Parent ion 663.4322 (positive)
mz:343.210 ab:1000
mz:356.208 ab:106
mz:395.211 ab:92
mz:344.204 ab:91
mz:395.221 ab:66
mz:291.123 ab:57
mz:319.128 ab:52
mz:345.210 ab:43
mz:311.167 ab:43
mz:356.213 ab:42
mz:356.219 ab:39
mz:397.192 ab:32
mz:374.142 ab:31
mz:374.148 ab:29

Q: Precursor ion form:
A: [2M+Na]+
Q: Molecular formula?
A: C17H28N4O2
Q: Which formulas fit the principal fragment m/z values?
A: 343.210 C17H28N4NaO2+
Q: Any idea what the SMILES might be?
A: Cn1cc(CN2CC(OC)CC2C(N)=O)c(C2CCCCC2)n1
Q: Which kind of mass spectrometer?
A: Bruker timsTOF Pro 2
Q: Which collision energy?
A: 20 eV
Q: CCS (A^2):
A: 256.9
